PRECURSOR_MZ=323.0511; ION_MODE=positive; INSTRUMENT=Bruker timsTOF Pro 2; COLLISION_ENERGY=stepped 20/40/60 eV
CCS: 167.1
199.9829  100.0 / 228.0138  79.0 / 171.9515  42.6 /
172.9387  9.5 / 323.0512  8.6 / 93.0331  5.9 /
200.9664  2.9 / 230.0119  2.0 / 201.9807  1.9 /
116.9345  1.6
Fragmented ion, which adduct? [M+H]+
Enter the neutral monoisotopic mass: 322.0429
Elemental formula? C13H15BrN4O
Fragmentation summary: 228.0138 C8H11BrN3+; 199.9829 C6H7BrN3+
Structure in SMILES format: CCN(C(=O)c1nn(CC)cc1Br)c1ccncc1
